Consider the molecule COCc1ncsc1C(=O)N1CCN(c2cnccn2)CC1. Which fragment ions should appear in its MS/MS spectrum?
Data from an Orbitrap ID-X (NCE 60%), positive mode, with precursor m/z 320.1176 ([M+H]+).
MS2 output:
70.9951 (18), 97.0400 (7), 98.0062 (30, C4H4NS+), 120.0561 (3, C6H6N3+), 126.0013 (100, C5H4NOS+), 133.0403 (2), 133.0640 (2), 147.0672 (3, C7H7N4+), 148.0876 (14, C8H10N3+), 162.0907 (3)
